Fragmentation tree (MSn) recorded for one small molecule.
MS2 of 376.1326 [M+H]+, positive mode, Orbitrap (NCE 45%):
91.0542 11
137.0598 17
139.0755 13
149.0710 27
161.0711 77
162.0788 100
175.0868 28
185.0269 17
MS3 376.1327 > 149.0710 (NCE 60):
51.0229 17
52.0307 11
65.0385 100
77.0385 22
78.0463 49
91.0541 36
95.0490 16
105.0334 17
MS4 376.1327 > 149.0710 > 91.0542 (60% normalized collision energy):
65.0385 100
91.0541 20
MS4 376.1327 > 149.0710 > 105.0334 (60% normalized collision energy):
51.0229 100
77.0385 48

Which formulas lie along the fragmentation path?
C18H22N3O4S+ -(C10H13NO3S)-> C8H9N2O+ -(CH2N2O)-> C7H7+
C18H22N3O4S+ -(C10H13NO3S)-> C8H9N2O+ -(CH4N2)-> C7H5O+
Formula: C18H21N3O4S
Smiles: COc1ccc(S(=O)(=O)NCCc2nc(-c3ccco3)cn2C)c(C)c1
